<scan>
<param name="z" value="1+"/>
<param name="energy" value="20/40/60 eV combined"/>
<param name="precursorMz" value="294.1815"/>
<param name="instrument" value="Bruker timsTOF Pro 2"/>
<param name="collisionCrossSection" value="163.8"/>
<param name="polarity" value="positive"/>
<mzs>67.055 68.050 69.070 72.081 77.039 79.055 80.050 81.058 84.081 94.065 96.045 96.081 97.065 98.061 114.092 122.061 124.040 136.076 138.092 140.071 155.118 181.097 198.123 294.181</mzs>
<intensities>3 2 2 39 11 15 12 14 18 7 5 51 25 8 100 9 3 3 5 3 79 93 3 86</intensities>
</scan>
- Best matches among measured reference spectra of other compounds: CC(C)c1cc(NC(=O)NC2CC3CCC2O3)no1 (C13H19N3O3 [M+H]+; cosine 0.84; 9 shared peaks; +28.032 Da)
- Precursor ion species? [M+H]+
- Neutral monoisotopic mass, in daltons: 293.1739
- Which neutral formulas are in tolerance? C15H23N3O3 (+1.0 ppm), C13H25F2N3S (+1.7 ppm), C13H28NO4P (-4.7 ppm), C15H26ClF2N (+7.0 ppm); 13 CHNOPSFCl formulas within 10 ppm
- Which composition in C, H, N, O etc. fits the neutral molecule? C15H23N3O3
- Assigned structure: C1(NC(=O)NCC2CC(=O)N(C3CC3)C2)CCOC1C=C
- Molecule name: rac-1-[(1-cyclopropyl-5-oxopyrrolidin-3-yl)methyl]-3-[(2R,3S)-2-ethenyloxolan-3-yl]urea
